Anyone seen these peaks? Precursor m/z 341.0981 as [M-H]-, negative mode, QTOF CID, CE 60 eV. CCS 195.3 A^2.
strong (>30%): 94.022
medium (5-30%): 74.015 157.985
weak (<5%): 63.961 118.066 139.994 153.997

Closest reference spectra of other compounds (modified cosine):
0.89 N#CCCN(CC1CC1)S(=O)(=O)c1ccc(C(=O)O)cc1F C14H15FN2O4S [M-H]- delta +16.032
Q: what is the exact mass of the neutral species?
342.1050
Candidate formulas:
C15H19FN2O4S (+1.2 ppm), C10H14N8O6 (+5.1 ppm), C7H15F5N6O4 (-6.2 ppm), C10H22N4O5S2 (+6.5 ppm), C15H20ClFN4S (-8.0 ppm); 85 CHNOPSFCl formulas within 10 ppm
Molecular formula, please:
C15H19FN2O4S
Ion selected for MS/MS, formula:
C15H18FN2O4S-
Deduced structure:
CN1CCC2(CC1)CCN2S(=O)(=O)c1ccc(C(=O)O)cc1F
Which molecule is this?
3-fluoro-4-({7-methyl-1,7-diazaspiro[3.5]nonan-1-yl}sulfonyl)benzoic acid
